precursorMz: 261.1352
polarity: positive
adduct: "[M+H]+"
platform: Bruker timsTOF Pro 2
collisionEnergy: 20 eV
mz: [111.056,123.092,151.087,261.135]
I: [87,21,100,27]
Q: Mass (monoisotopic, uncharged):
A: 260.1273
Q: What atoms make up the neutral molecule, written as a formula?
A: C13H16N4O2
Q: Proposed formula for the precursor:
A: C13H17N4O2+
Q: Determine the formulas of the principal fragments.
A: 151.087 C8H11N2O+; 123.092 C7H11N2+; 111.056 C5H7N2O+
Q: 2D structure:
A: n1(C)nc(C)c(CC(=O)Nc2ncccc2O)c1C
Q: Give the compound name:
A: N-(3-hydroxypyridin-2-yl)-2-(1,3,5-trimethyl-1H-pyrazol-4-yl)acetamide
